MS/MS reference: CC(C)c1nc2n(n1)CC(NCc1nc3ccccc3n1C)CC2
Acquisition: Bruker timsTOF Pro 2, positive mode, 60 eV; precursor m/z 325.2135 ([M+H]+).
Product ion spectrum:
```
77.0390;15
92.0500;19
103.0422;11
118.0629;12
128.0500;13
133.0766;21
145.0767;100
164.1184;9
```
